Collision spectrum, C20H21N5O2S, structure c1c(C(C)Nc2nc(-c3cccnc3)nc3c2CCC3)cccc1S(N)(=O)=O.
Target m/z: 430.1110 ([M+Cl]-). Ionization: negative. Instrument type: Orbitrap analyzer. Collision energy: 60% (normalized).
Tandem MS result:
Peak m/z	Int.	Ion
79.981	1000	H2NO2S-
209.082	337	C12H9N4-
299.130	306	C19H15N4-
182.027	252
363.092	194	C19H15N4O2S-
211.098	180	C12H11N4-
208.075	161	C12H8N4-
183.035	153
156.012	152
61.970	145	NOS-
237.114	132	C14H13N4-
210.091	85	C12H10N4-
